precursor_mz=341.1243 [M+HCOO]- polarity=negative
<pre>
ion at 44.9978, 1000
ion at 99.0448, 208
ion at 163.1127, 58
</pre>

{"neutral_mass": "296.1260", "formula": "C15H20O6", "precursor_ion": "C16H21O8-", "class": "Pyranones and derivatives", "groups": "ester; lactone; alcohol", "smiles": "CC=C(C)C(=O)OC1C=CC(=O)OC1C=CC(O)C(C)O", "name": "Phomopsolide B", "instrument": "Orbitrap ID-X", "collision_energy": "NCE 15%"}
